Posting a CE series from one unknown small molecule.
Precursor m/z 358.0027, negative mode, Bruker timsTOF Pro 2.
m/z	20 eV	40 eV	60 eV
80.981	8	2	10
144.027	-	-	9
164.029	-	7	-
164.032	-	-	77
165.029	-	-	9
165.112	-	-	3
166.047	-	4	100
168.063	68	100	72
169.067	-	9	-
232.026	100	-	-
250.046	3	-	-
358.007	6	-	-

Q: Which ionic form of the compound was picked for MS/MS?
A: [M-H]-
Q: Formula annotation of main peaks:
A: 168.063 C9H8F2N-, 166.047 C9H6F2N-, 80.981 C4HS-
Q: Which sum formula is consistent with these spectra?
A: C14H11F2NO4S2
Q: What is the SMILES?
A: O=S(=O)(c1cc(C(=O)O)cs1)N1CCCc2cc(F)c(F)cc21
